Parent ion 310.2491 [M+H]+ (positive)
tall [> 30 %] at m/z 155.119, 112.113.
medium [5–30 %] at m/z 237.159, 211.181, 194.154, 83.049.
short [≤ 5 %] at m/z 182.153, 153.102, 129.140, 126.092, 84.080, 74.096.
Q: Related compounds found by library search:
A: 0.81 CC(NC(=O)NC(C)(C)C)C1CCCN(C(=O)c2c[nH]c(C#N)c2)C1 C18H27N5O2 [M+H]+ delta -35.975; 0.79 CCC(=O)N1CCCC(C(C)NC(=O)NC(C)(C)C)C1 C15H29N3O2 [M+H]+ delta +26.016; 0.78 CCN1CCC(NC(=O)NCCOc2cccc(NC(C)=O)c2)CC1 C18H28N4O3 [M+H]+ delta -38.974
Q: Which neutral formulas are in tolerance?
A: C17H31N3O2 (+0.6 ppm), C12H32ClN7 (+3.4 ppm), C13H27N9 (+9.3 ppm); 7 CHNOPSFCl formulas within 10 ppm
Q: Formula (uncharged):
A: C17H31N3O2
Q: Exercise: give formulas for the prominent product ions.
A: 237.159 C13H21N2O2+, 211.181 C12H23N2O+, 194.154 C12H20NO+, 155.119 C8H15N2O+, 112.113 C7H14N+
Q: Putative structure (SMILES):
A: CC(NC(=O)NC(C)(C)C)C1CCCN(C(=O)C2CCC2)C1
Q: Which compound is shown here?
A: 3-tert-butyl-1-[1-(1-cyclobutanecarbonylpiperidin-3-yl)ethyl]urea
Q: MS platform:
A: Bruker timsTOF Pro 2
Q: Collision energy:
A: 40 eV
Q: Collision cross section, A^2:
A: 178.5
